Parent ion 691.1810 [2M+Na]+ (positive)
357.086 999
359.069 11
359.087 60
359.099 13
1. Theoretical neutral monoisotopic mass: 334.0963
2. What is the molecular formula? C14H17F3N2O2S
3. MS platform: Bruker timsTOF Pro 2
4. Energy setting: 20/40/60 eV combined
5. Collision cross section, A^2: 244.2
